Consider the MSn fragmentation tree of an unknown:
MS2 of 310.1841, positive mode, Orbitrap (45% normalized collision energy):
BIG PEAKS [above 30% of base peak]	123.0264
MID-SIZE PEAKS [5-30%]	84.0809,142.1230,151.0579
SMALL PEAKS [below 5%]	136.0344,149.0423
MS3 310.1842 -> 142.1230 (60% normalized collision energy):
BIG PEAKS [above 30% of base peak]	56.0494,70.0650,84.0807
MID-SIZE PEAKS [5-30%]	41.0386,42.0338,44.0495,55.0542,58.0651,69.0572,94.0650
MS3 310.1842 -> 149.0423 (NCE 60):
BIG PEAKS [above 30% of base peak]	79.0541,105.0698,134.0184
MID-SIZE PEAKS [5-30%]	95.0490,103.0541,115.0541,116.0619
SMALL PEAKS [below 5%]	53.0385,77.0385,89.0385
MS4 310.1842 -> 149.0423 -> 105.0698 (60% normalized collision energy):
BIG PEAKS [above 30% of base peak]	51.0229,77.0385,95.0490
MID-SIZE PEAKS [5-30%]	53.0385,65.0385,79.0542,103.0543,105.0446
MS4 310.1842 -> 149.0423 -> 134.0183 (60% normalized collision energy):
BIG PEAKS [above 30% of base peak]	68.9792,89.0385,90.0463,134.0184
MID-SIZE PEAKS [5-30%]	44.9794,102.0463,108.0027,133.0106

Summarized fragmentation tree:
C17H28NO2S+ -(C9H12OS)-> C8H16NO+
C17H28NO2S+ -(C8H19NO2)-> C9H9S+ -(CS)-> C8H9+
C17H28NO2S+ -(C8H19NO2)-> C9H9S+ -(CH3)-> C8H6S+
{"adduct": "[M+H]+", "formula": "C17H27NO2S", "smiles": "Cc1ccc(SCCOCCN2CC(C)OC(C)C2)cc1"}
